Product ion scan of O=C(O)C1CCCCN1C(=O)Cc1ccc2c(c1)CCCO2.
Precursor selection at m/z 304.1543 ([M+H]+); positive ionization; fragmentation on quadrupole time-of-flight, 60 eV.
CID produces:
147.0810;100.0 "C10H11O+",84.0810;90.1 "C5H10N+",91.0546;83.3 "C7H7+",119.0495;77.8 "C8H7O+",119.0856;6.5 "C9H11+",117.0705;6.3 "C9H9+",105.0708;4.9 "C8H9+",77.0384;4.7 "C6H5+"
Collision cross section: 173.8
